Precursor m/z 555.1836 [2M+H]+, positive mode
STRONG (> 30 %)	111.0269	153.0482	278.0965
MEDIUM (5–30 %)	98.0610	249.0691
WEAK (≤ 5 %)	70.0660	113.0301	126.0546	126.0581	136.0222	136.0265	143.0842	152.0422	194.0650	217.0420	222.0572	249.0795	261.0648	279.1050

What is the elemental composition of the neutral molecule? C13H15N3O2S. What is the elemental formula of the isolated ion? C26H31N6O4S2+. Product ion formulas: 249.0691 C12H13N2O2S+, 153.0482 C7H9N2S+, 111.0269 C6H7S+, 98.0610 C5H8NO+. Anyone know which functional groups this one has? lactam; thiophene. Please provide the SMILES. Cc1ccc(Cc2noc(C3CCC(=O)NC3)n2)s1. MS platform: Bruker timsTOF Pro 2. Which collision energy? 20/40/60 eV combined. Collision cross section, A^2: 215.4.
